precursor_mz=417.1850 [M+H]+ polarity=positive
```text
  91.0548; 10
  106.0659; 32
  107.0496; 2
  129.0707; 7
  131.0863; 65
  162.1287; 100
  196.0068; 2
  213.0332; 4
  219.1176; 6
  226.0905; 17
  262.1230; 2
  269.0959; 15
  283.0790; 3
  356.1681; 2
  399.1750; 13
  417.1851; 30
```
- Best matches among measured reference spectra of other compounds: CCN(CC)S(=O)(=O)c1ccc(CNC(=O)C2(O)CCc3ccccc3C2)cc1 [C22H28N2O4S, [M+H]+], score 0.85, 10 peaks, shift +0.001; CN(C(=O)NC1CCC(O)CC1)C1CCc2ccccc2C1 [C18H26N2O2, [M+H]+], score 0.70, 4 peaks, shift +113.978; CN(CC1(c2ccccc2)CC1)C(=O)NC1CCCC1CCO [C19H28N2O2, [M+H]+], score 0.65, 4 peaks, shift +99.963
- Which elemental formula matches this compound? C22H28N2O4S
- PRECURSOR_FORMULA: C22H29N2O4S+
- Note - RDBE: 10
- Identify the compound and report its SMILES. CC(C)CNS(=O)(=O)c1ccc(CNC(=O)C2(O)CCc3ccccc3C2)cc1
- Which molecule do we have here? 2-hydroxy-N-({4-[(2-methylpropyl)sulfamoyl]phenyl}methyl)-1,2,3,4-tetrahydronaphthalene-2-carboxamide
- Instrument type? Bruker timsTOF Pro 2
- Which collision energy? 20/40/60 eV combined
- CCS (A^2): 203.2
